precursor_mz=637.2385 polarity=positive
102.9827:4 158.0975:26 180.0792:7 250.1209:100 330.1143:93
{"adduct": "[2M+Na]+", "neutral_mass": "307.1242", "formula": "C16H21NO3S", "smiles": "CC(C)(C(=O)N1Cc2ccccc2C2(CC2)C1)S(C)(=O)=O", "name": "1-{2',3'-dihydro-1'H-spiro[cyclopropane-1,4'-isoquinolin]-2'-yl}-2-methanesulfonyl-2-methylpropan-1-one", "instrument": "Bruker timsTOF Pro 2", "collision_energy": "60 eV", "ccs": "243.4"}
